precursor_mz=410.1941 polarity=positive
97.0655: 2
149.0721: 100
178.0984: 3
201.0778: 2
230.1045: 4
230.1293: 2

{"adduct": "[M+H]+", "formula": "C20H23N7O3", "fragments": "230.1045 C11H12N5O+, 178.0984 C9H12N3O+, 149.0721 C8H9N2O+", "smiles": "COC1(c2nc(-c3cnccn3)no2)CCN(C(=O)c2[nH]nc3c2CCCC3)CC1", "name": "3-{4-methoxy-4-[3-(pyrazin-2-yl)-1,2,4-oxadiazol-5-yl]piperidine-1-carbonyl}-4,5,6,7-tetrahydro-2H-indazole", "instrument": "Bruker timsTOF Pro 2", "collision_energy": "40 eV", "ccs": "192.8"}
